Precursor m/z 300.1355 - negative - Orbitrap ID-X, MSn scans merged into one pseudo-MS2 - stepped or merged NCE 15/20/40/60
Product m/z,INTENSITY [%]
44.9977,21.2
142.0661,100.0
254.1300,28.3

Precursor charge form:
[M+HCOO]-
Neutral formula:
C15H17N3O
Elemental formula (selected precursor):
C16H18N3O3-
Canonical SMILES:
O=C(Nc1cccc2ccccc12)NC1CCNC1
